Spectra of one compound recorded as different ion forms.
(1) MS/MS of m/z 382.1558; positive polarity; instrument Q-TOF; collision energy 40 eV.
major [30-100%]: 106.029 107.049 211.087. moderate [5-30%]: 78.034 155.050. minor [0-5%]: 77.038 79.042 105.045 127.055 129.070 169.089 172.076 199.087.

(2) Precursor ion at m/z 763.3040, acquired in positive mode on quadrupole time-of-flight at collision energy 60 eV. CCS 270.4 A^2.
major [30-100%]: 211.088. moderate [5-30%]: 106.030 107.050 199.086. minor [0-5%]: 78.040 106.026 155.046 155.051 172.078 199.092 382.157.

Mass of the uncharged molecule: 381.1485 from 382.1558 as [M+H]+, 381.1484 from 763.3040 as [2M+H]+.
Chemical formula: C24H19N3O2. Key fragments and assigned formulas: from the [2M+H]+ precursor, 211.088 C13H11N2O+, 199.086 C12H11N2O+, 106.030 C6H4NO+. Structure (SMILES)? O=C(Nc1ccc(CNC(=O)c2cccc3ccccc23)cc1)c1ccncc1.
